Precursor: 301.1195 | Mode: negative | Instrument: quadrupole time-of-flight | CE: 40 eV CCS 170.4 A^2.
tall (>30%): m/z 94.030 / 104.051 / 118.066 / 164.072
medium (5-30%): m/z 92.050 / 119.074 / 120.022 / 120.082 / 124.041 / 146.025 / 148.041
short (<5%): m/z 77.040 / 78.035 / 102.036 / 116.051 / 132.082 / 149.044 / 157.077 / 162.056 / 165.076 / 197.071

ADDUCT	[M-H]-
NEUTRAL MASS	302.1267
FORMULA	C16H18N2O4
RDBE	9
SMILES	CCN(Cc1noc2c1COCC2)c1cccc(C(=O)O)c1
